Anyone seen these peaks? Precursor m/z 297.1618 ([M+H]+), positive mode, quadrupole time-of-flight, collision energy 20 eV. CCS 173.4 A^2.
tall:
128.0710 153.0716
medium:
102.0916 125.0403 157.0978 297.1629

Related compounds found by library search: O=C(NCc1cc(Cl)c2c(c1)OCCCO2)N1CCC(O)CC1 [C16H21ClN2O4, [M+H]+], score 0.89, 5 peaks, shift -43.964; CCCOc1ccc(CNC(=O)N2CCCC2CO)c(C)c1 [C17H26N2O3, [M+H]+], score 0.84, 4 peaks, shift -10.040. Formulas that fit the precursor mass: C15H21FN2O3 (+3.0 ppm), C13H18F2N6 (-5.3 ppm), C10H19F3N6O (-9.2 ppm); 25 CHNOPSFCl formulas within 10 ppm. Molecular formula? C15H21FN2O3. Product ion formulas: 157.0978 C7H13N2O2+, 153.0716 C9H10FO+, 128.0710 C6H10NO2+, 125.0403 C7H6FO+, 102.0916 C5H12NO+. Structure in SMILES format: CCOc1ccc(CNC(=O)N2CCOC(C)C2)cc1F. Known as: N-[(4-ethoxy-3-fluorophenyl)methyl]-2-methylmorpholine-4-carboxamide.
